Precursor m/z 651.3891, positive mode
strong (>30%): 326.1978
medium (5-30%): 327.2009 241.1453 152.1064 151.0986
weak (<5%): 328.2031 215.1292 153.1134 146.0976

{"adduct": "[2M+H]+", "formula": "C18H23N5O", "precursor_ion": "C36H47N10O2+", "smiles": "CCc1nnc2n1CCN(C(C(=O)NC1CC1)c1ccccc1)C2", "instrument": "Bruker timsTOF Pro 2", "collision_energy": "20/40/60 eV combined", "ccs": "254.5"}
